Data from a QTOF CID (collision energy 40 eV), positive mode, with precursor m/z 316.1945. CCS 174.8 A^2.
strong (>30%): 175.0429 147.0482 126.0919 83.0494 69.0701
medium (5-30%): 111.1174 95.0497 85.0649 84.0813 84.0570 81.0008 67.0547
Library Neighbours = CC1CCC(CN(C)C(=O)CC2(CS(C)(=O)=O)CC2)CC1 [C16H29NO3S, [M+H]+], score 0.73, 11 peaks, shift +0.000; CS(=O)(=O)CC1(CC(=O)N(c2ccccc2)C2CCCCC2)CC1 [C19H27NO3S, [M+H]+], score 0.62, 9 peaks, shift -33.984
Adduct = [M+H]+
Candidate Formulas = C14H23F2N5O (+0.5 ppm), C16H29NO3S (+1.3 ppm), C12H25N7OS (+9.8 ppm); 14 CHNOPSFCl formulas within 10 ppm
Formula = C16H29NO3S
Smiles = CN(C(=O)CC1(CS(C)(=O)=O)CC1)C1CCCCCCC1
